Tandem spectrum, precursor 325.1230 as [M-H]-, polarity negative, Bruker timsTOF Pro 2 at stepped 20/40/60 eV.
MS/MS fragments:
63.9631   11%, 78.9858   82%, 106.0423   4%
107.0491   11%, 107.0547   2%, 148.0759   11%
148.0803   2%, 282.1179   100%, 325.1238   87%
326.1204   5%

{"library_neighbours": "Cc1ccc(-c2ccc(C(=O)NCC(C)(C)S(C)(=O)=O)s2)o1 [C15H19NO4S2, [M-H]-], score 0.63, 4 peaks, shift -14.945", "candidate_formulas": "C15H22N2O4S (+0.8 ppm), C12H23FN2O5S (-2.7 ppm), C10H17F3N6O3 (-3.5 ppm), C12H20F6O3 (-4.3 ppm), C15H23ClN4S (-9.0 ppm); 53 CHNOPSFCl formulas within 10 ppm", "formula": "C15H22N2O4S", "precursor_ion": "C15H21N2O4S-", "neutral_losses": "CHNO (isocyanic acid) to 282.1179", "groups": "sulfone, urea, benzene ring", "smiles": "Cc1ccc2c(c1)C(NC(=O)NCC(C)(C)S(C)(=O)=O)CO2"}
